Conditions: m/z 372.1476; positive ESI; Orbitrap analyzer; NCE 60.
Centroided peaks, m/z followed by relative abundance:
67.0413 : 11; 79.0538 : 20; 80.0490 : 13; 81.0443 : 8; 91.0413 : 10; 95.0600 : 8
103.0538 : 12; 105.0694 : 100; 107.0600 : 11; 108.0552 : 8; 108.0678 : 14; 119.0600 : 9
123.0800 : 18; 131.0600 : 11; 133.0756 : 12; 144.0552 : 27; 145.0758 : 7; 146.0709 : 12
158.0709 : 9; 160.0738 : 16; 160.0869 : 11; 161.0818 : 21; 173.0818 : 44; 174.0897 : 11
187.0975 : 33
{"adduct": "[M+H]+", "formula": "C18H21N5O2S", "smiles": "Cc1ccc(C)c(S(=O)(=O)NCCNc2ccc(-n3cccc3)nn2)c1"}
